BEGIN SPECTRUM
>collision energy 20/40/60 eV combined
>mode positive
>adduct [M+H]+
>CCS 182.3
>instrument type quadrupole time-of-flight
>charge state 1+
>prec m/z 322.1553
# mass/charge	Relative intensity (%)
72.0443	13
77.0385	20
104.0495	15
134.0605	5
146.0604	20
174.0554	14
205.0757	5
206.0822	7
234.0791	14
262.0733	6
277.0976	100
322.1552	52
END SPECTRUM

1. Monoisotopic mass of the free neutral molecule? 321.1477
2. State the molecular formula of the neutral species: C19H19N3O2
3. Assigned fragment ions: 277.0976 C17H13N2O2+; 262.0733 C16H10N2O2+; 234.0791 C15H10N2O+; 206.0822 C14H10N2+; 205.0757 C14H9N2+; 77.0385 C6H5+; 72.0443 C3H6NO+
4. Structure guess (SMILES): COc1ccc(-c2nn(-c3ccccc3)cc2C(=O)N(C)C)cc1
